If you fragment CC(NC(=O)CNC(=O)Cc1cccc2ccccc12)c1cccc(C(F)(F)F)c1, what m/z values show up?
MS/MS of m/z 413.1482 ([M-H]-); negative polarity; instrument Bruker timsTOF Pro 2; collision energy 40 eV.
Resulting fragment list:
large (above 30% of base peak): 245.092
medium (5-30%): 141.071 / 145.028 / 230.068
small (below 5%): 97.040 / 99.057 / 214.048 / 271.070
CCS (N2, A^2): 197.7
